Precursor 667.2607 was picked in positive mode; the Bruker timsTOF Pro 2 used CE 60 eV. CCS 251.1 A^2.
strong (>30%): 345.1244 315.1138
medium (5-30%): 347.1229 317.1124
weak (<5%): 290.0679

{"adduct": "[2M+Na]+", "formula": "C16H22N2O3S", "fragments": "345.1244 C16H22N2NaO3S+; 315.1138 C15H20N2NaO2S+", "smiles": "C(=O)(CCCNC(=O)C1CC1)NCC1OCCc2sccc21"}
